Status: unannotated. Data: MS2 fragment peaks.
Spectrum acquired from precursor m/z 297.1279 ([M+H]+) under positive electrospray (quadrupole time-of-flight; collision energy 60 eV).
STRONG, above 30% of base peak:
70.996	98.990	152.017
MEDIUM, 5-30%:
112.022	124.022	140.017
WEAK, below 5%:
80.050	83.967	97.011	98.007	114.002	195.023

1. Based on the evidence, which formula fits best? C14H20N2O3S
2. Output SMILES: COC(=O)c1nc(CCNC(=O)C(C)C2CC2)sc1C
